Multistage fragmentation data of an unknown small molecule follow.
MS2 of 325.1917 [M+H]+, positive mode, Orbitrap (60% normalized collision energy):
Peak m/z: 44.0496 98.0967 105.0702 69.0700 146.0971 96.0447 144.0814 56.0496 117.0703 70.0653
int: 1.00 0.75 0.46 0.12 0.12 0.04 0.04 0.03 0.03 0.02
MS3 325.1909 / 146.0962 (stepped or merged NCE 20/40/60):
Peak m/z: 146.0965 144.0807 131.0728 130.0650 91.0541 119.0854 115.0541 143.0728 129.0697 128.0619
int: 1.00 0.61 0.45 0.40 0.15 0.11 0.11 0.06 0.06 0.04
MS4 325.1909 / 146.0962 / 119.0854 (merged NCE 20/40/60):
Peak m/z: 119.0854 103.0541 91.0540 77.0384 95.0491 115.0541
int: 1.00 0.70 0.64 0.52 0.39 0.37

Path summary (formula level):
C20H25N2O2+, minus C10H13NO2 gives C10H12N+, minus CHN gives C9H11+
{"formula": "C20H24N2O2", "smiles": "Cc1cccc(CC(=O)N2CCCC(COc3ccncc3)C2)c1"}
